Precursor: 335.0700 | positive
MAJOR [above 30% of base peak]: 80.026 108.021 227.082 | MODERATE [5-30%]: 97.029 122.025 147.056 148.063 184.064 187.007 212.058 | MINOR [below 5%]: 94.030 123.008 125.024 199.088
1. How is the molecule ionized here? [M+H]+
2. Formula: C15H14N2O5S
3. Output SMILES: c1(-c2ccc(OC)cc2)noc(-c2ccc(CS(C)(=O)=O)o2)n1
4. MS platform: Bruker timsTOF Pro 2
5. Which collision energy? 40 eV
6. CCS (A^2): 176.2
